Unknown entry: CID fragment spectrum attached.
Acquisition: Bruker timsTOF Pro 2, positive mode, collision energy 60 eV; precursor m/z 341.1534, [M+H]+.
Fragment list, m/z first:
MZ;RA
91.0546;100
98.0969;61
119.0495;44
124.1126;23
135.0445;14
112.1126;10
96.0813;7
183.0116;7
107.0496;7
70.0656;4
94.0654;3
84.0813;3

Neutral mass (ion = [M+H]+): 341.1534 - 1.0073 = 340.1461 Da.
Mass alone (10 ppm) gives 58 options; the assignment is C16H24N2O4S, error +1.3 ppm, RDBE 6.
So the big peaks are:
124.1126 C8H14N+, loss of C8H11NO4S
119.0495 C8H7O+, loss of C8H18N2O3S
112.1126 C7H14N+, loss of C9H11NO4S
98.0969 C6H12N+, loss of C10H13NO4S
91.0546 C7H7+, loss of C9H18N2O4S; benzyl/tropylium
Cleavage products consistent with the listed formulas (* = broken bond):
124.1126 *CC(*)CN1CCCCC1
119.0495 *c1cccc2c1OCC2
112.1126 *C(*)CN1CCCCC1
98.0969 *CN1CCCCC1
Structure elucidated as O=S(=O)(NCC(O)CN1CCCCC1)c1cccc2c1OCC2; its formula is C16H24N2O4S.
